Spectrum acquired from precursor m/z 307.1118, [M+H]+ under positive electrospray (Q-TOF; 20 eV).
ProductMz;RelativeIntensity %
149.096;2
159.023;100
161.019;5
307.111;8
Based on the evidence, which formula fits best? C15H18N2O3S
Which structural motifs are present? methoxy; sulfonamide; benzene ring; pyridine
Structure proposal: COCC(C)(NS(=O)(=O)c1cccnc1)c1ccccc1
